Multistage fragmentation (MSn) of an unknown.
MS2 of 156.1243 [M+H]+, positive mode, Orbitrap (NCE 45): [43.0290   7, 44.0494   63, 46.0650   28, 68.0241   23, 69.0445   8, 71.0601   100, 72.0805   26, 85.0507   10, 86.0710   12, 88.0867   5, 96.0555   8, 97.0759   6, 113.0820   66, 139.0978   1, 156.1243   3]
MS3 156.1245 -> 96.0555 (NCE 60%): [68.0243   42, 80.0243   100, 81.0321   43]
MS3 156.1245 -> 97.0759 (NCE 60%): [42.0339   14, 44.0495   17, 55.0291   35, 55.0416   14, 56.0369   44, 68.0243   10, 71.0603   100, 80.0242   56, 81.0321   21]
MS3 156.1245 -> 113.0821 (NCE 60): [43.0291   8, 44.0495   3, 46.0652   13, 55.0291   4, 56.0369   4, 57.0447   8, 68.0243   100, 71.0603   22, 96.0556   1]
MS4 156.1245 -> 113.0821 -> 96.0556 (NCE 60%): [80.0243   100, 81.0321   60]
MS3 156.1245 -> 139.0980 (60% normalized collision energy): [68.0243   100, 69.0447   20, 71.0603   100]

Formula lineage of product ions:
C6H14N5+ -(C2H8N2)-> C4H6N3+
C6H14N5+ -(CH5N3)-> C5H9N2+
C6H14N5+ -(C2H5N)-> C4H9N4+ -(H3N)-> C4H6N3+
C6H14N5+ -(H3N)-> C6H11N4+
Which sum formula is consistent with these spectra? C6H13N5. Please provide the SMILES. C1(C)N=C(N)NC(N(C)C)=N1.
